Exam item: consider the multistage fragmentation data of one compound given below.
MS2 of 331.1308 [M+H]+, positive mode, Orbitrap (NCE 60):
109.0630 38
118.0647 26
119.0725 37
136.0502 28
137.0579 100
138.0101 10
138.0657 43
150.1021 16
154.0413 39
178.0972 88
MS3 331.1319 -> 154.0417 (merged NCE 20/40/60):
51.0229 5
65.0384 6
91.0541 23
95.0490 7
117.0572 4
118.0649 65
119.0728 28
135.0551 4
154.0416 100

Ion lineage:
C17H20ClN4O+ -(C9H11N3O)-> C8H9ClN+
Question: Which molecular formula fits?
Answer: C17H19ClN4O
Question: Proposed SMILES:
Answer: O=c1c(N2CCN(c3ccccc3Cl)CC2)nccn1C1CC1
Question: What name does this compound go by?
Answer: 3-[4-(2-chlorophenyl)piperazin-1-yl]-1-cyclopropyl-1,2-dihydropyrazin-2-one
